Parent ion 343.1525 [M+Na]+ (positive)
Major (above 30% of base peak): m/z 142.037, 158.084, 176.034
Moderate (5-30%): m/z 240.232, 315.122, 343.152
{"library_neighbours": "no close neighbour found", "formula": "C19H20N4O", "smiles": "O=C(NCC1(Cc2ccccc2)CCC1)c1nccn2ccnc12", "instrument": "Orbitrap ID-X", "collision_energy": "NCE 45%"}
